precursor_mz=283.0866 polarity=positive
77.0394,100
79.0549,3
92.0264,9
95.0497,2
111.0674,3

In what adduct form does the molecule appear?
[M+H]+
Formula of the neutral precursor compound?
C11H14N4O3S
What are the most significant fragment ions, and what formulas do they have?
111.0674 C4H7N4+, 79.0549 C6H7+, 77.0394 C6H5+
Are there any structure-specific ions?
77.0394 = phenyl
Resolved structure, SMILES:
COc1ccccc1S(=O)(=O)Nc1nc(CC)n[nH]1
Compound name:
N-(3-ethyl-1H-1,2,4-triazol-5-yl)-2-methoxybenzene-1-sulfonamide
Which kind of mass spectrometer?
Bruker timsTOF Pro 2
Which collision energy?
60 eV
Collision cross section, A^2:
159.4
